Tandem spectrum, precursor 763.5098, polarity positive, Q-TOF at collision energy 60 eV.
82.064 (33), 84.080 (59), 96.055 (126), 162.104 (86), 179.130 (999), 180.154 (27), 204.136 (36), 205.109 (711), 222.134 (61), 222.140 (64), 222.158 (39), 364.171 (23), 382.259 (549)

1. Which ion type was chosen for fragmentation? [2M+H]+
2. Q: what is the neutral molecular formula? C22H31N5O
3. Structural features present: urea; benzene ring; piperidine
4. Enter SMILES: CCCC(CCc1ccccc1)NC(=O)N1CCC(Nc2cccnn2)CC1
